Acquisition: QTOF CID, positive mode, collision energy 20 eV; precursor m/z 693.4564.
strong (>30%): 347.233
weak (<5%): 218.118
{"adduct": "[2M+H]+", "formula": "C20H30N2O3", "name": "N-(2-cyclobutyl-3-hydroxypropyl)-3-methyl-4-(3-methylbutanamido)benzamide", "smiles": "Cc1cc(C(=O)NCC(CO)C2CCC2)ccc1NC(=O)CC(C)C"}
